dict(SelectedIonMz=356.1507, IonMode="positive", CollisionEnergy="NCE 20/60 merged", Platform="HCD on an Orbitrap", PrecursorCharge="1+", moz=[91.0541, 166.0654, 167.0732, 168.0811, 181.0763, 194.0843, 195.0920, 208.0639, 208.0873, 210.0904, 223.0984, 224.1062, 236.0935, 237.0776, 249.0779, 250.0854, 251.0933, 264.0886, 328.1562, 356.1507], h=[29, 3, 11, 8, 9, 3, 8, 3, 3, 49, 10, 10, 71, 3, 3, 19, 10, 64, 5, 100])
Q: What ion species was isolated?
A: [M+H]+
Q: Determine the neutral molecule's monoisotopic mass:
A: 355.1433
Q: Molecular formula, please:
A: C21H17N5O
Q: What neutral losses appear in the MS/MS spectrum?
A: CO (carbon monoxide) to 328.1562; C7H8 (toluene) to 264.0886
Q: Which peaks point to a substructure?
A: 91.0541 = benzyl/tropylium
Q: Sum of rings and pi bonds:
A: 16
Q: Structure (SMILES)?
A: c1(CN2Cc3cc4c(-c5ccncc5)n[nH]c4cc3NC2=O)ccccc1
